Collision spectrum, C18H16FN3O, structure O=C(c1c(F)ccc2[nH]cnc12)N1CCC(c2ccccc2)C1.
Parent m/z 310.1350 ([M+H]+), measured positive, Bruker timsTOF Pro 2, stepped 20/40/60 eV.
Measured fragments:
108.0254 11; 135.0364 29; 163.0313 100; 310.1360 47
Ion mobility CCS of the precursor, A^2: 171.3
